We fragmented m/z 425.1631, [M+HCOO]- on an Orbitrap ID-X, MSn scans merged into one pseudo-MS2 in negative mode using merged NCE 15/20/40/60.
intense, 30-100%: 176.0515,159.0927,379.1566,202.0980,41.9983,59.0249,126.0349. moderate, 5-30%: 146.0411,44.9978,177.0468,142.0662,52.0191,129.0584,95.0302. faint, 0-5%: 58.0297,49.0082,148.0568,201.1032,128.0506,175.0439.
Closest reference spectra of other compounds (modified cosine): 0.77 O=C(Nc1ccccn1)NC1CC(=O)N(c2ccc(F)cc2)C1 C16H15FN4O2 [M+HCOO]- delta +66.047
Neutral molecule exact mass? 380.1649
Which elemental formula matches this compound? C21H21FN4O2
Formula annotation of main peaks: 379.1566 C21H20FN4O2-; 202.0980 C11H12N3O-; 176.0515 C10H7FNO-; 159.0927 C10H11N2-; 41.9983 CNO-
Which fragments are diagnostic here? 41.9983 = cyanate
How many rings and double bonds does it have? 13
Please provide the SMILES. c1cccc2c(CCNC(=O)NC3CC(=O)N(c4ccc(F)cc4)C3)c[nH]c12
